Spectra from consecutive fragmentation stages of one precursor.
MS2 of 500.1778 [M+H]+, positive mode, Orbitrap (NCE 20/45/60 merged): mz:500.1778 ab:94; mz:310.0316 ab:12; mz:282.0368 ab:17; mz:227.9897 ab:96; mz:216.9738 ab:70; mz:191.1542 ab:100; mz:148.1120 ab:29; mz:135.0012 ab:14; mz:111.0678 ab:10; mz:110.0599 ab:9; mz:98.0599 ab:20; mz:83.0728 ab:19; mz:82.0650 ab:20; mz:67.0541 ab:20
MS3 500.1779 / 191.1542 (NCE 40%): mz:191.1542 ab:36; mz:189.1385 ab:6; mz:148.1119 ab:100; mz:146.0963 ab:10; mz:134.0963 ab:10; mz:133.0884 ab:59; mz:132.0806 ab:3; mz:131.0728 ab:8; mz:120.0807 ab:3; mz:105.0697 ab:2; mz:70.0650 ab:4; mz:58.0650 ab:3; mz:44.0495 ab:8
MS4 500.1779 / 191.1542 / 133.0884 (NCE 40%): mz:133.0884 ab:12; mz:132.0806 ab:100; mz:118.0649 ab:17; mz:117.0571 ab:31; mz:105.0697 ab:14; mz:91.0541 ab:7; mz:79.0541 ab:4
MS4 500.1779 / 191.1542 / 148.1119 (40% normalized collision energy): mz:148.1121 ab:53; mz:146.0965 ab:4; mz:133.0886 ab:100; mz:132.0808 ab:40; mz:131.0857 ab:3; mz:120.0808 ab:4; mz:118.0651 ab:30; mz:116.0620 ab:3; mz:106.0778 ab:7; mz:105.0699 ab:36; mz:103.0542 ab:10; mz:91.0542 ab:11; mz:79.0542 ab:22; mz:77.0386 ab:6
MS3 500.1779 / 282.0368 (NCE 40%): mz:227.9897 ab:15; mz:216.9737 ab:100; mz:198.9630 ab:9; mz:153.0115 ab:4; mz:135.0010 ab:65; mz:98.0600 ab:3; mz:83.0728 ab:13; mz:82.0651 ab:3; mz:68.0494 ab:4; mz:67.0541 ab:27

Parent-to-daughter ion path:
C24H30N5O3S2+, minus C12H11N3O3S2 gives C12H19N2+, minus C3H8N gives C9H11N+
C24H30N5O3S2+, minus C12H11N3O3S2 gives C12H19N2+, minus C2H5N gives C10H14N+
C24H30N5O3S2+, minus C13H18N2O gives C11H12N3O2S2+
Question: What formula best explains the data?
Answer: C24H29N5O3S2
Question: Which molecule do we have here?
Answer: 4-({4-[4-(2,3-DIMETHYLPHENYL)PIPERAZINE-1-CARBONYL]PIPERIDIN-1-YL}SULFONYL)-2,1,3-BENZOTHIADIAZOLE
Question: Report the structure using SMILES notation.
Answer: Cc1cccc(N2CCN(C(=O)C3CCN(S(=O)(=O)c4cccc5nsnc45)CC3)CC2)c1C
